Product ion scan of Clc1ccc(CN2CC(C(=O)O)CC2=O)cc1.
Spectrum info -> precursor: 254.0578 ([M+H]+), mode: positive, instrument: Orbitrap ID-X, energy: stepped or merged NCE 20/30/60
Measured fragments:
**intense, 30-100%** 125.015 [C7H6Cl+]
**moderate, 5-30%** 142.049 [C6H8NO3+], 254.057 [C12H13ClNO3+], 89.038 [C7H5+]
**faint, 0-5%** 98.999
